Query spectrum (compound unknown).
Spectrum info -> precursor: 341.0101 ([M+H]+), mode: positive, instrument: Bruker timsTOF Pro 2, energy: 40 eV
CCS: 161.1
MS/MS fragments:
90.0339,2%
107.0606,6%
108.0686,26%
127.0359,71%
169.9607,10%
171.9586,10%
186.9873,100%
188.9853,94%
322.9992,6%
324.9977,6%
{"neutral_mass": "340.0023", "formula": "C14H11BrF2N2O", "rdbe": "9", "smiles": "Cc1cnc(NC(=O)Cc2cccc(F)c2F)c(Br)c1"}
